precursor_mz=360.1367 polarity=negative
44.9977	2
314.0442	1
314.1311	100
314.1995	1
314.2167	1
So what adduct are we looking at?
[M+HCOO]-
Which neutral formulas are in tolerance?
C8H20F2N7O2P (+0.3 ppm), C17H18FN3O2 (+0.6 ppm), C9H22FN5O4S (+2.7 ppm); 18 CHNOPSFCl formulas within 5 ppm
Top-ranked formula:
C17H18FN3O2
Exercise: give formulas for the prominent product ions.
314.1311 C17H17FN3O2-
Can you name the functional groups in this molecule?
amide; aniline nitrogen; benzene ring; aryl fluoride
Structure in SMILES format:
CCN(CC(=O)Nc1ccc(F)c(C(N)=O)c1)c1ccccc1
Which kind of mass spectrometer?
Orbitrap ID-X
Energy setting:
NCE 20%
